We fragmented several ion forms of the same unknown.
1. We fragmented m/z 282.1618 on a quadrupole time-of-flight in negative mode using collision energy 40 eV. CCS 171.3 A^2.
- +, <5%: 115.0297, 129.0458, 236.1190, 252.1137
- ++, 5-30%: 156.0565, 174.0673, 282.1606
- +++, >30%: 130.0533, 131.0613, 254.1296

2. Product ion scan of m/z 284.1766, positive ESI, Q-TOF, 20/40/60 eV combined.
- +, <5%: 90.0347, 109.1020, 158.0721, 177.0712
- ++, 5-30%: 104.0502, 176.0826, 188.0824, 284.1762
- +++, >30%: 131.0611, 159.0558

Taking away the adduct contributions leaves 283.1691 from 282.1618 as [M-H]-, 283.1693 from 284.1766 as [M+H]+.
1. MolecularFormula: C17H21N3O
2. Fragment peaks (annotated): from the [M-H]- precursor, 254.1296 C15H16N3O-; 174.0673 C9H8N3O-; 156.0565 C9H6N3-; 131.0613 C8H7N2-; 130.0533 C8H6N2-
3. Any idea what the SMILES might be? Cc1nc2c(C(=O)NCC3(C4CC4)CCC3)cccc2[nH]1
